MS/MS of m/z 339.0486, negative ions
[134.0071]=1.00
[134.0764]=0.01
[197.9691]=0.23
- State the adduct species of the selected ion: [M-H]-
- Exact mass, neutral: 340.0551
- What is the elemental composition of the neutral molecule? C14H16N2O4S2
- Major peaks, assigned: 197.9691 C7H4NO2S2-, 134.0071 C7H4NS-
- Enter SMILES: CC1CCCN(S(=O)(=O)c2cnc3ccsc3c2)C1C(=O)O
- MS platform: Bruker timsTOF Pro 2
- Energy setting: 40 eV
- Collision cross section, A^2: 173.2
